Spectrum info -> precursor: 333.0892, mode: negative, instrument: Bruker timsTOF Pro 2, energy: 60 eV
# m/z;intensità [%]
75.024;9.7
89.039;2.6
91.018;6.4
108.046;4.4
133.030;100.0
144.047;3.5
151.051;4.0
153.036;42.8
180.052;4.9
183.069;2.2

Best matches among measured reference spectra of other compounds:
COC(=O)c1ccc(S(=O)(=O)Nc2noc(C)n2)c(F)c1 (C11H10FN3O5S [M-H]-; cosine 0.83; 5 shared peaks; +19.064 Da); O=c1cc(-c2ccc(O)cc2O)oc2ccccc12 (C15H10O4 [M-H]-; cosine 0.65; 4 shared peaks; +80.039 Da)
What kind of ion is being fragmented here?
[M-H]-
Neutral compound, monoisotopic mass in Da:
334.0965
Which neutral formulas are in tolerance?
C16H15FN2O5 (-0.1 ppm), C17H19O5P (-1.6 ppm), C14H15ClN6O2 (+5.9 ppm), C9H24ClN4O3PS (-9.1 ppm); 91 CHNOPSFCl formulas within 10 ppm
Predicted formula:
C16H15FN2O5
Q: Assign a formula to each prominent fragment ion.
180.052 C8H8N2O3-, 153.036 C8H6FO2-, 151.051 C7H7N2O2-, 133.030 C8H5O2-, 108.046 C6H6NO-, 91.018 C6H3O-, 75.024 C6H3-
What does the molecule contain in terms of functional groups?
ester; amide; imide; methoxy; benzene ring; aryl fluoride
Give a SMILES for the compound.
COC(=O)c1ccc(C(=O)N(C2CC2)C2CC(=O)NC2=O)c(F)c1
